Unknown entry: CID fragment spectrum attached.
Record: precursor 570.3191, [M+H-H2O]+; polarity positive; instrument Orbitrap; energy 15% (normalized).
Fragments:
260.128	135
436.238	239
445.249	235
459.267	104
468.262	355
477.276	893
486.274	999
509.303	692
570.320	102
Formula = C31H45N3O8
Smiles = COC1C=CC=C(C)C(=O)Nc2cc(O)c(NCC=C)c(c2O)CC(C)CC(OC)C(O)C(C)C=C(C)C1OC(N)=O
Name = Retaspimycin
